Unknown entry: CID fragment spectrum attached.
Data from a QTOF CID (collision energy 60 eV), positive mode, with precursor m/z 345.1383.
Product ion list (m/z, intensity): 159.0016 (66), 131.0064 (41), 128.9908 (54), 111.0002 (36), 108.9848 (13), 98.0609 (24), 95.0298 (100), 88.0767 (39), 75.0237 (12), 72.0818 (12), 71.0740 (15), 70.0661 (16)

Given [M+H]+, one obtains M = 345.1383 - 1.0073 = 344.1310 Da.
72 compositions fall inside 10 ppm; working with C16H22ClFN2O3 (+2.1 ppm; RDBE 6).
Can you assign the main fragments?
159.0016 C7H5ClFO+, loss of C9H18N2O2
131.0064 C6H5ClF+, loss of C10H18N2O3
128.9908 C6H3ClF+, loss of C10H20N2O3
98.0609 C5H8NO+, loss of C11H15ClFNO2
95.0298 C6H4F+, loss of C10H19ClN2O3
88.0767 C4H10NO+, loss of C12H13ClFNO2
72.0818 C4H10N+, loss of C12H13ClFNO3
71.0740 C4H9N+, loss of C12H14ClFNO3
70.0661 C4H8N+, loss of C12H15ClFNO3
Here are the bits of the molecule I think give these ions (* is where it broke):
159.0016 *COc1c(F)cccc1Cl
131.0064 *c1c(F)cccc1Cl
128.9908 *c1c(F)cccc1Cl
98.0609 *C(=O)NCC(*)(C)C
ID: O=C(COc1c(F)cccc1Cl)NCC(C)(C)N1CCOCC1  FORMULA: C16H22ClFN2O3
